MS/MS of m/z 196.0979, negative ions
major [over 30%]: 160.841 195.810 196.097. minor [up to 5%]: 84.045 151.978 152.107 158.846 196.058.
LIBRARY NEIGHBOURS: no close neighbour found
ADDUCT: [M-H]-
FORMULA: C10H15NO3
SMILES: O=C(O)C1CCN(C(=O)C2CC2)CC1
INSTRUMENT: Orbitrap ID-X
COLLISION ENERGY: NCE 20
